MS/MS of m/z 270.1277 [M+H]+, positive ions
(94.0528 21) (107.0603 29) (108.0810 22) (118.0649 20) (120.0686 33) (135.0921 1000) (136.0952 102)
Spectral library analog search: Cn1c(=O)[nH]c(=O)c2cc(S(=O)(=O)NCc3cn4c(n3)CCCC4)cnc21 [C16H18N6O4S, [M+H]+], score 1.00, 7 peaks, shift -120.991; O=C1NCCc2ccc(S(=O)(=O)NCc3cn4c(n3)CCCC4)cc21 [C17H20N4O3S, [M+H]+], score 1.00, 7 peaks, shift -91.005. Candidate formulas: C12H19N3O2S (+2.3 ppm), C10H24NO3PS (-3.8 ppm), C7H20ClN7S (+5.5 ppm), C9H17F2N3O4 (+6.4 ppm); 18 CHNOPSFCl formulas within 10 ppm. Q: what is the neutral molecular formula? C12H19N3O2S. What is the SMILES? CN(Cc1cn2c(n1)CCCC2)S(=O)(=O)C1CC1. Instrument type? Bruker timsTOF Pro 2. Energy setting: 40 eV. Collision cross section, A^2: 159.9.
